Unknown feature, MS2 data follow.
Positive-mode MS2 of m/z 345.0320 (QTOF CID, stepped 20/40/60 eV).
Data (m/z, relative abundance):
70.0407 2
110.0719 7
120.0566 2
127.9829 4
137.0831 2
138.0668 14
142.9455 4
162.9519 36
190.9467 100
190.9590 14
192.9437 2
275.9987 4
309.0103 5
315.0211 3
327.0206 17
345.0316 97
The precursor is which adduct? [M+H]+
Molecular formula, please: C13H11Cl2FN4O2
SMILES: O=C(NC1CCOC1c1ncn[nH]1)c1cc(Cl)cc(Cl)c1F
